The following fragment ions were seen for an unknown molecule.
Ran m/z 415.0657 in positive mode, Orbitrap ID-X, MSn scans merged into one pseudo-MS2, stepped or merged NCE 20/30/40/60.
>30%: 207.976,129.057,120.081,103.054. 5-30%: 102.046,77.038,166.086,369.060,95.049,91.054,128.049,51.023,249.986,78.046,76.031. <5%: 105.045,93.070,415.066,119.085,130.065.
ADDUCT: [M+H]+
PRECURSOR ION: C20H20BrN2O3+
FRAGMENTS: 207.976 C9H7BrN+; 129.057 C9H7N+; 120.081 C8H10N+; 103.054 C8H7+; 102.046 C8H6+
FORMULA: C20H19BrN2O3
GROUPS: carboxylic acid, amide, benzene ring, indole, aryl bromide
SMILES: c12cccc(Br)c1ccn2CCC(=O)NC(Cc1ccccc1)C(=O)O
